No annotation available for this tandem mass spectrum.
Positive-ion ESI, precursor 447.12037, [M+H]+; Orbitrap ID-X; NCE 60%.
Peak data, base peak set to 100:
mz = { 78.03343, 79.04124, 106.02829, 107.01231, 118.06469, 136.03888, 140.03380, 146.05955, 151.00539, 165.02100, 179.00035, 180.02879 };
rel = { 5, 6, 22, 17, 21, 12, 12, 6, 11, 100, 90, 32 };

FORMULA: C24H19ClN4O3
SMILES: c1cc(Cl)ccc1-c1noc(-c2cccn(CC(=O)N3CCCc4ccccc43)c2=O)n1
